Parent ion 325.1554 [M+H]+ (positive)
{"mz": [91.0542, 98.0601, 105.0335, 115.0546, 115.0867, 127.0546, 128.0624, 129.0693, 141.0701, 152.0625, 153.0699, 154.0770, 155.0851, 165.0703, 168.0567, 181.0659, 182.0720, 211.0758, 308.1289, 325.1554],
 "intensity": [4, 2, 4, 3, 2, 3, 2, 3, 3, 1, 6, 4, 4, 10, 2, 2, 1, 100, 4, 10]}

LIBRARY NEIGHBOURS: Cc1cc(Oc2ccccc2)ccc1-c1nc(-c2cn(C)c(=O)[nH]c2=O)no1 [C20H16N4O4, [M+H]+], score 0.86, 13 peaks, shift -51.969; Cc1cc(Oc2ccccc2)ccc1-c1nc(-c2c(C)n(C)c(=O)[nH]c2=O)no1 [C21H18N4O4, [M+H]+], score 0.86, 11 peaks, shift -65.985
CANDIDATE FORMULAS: C10H22FN6O3P (+1.9 ppm), C19H20N2O3 (+2.3 ppm), C14H29ClN2S2 (+6.3 ppm), C15H26ClFO4 (-6.9 ppm), C12H25FN4OS2 (+8.5 ppm); 42 CHNOPSFCl formulas within 10 ppm
FORMULA: C19H20N2O3
FRAGMENTS: 211.0758 C14H11O2+; 165.0703 C13H9+; 155.0851 C12H11+; 153.0699 C12H9+; 91.0542 C7H7+
SMILES: O=C1CCC(NC(=O)c2cc(Cc3ccccc3)ccc2O)CN1
INSTRUMENT: Bruker timsTOF Pro 2
COLLISION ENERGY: 20/40/60 eV combined
CCS: 178.7
